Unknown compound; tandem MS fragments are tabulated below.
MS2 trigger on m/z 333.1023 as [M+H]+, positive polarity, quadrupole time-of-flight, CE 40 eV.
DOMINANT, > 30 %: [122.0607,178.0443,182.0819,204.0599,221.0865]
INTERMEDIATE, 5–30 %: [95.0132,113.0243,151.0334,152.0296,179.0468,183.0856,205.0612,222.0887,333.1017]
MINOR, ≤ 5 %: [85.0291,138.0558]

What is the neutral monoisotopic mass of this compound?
332.0943
Assigned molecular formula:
C15H16N4O3S
How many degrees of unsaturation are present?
10
Structural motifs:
carboxylic acid, amide, piperazine, thiophene, pyrimidine
Candidate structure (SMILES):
c1nc(N2CCN(C(=O)C3CC3C(=O)O)CC2)c2ccsc2n1
Putative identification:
2-(4-{thieno[2,3-d]pyrimidin-4-yl}piperazine-1-carbonyl)cyclopropane-1-carboxylic acid
